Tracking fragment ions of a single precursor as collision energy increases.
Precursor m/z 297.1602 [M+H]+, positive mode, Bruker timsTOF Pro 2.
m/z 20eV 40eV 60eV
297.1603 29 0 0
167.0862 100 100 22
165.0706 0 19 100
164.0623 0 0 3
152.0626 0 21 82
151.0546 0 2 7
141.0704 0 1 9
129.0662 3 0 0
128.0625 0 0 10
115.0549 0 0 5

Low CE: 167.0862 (C13H11+) most intense. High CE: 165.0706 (C13H9+) most intense.
1. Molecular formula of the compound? C18H20N2O2
2. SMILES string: NC(=O)C1CN(Cc2cccc(-c3ccccc3)c2)CCO1
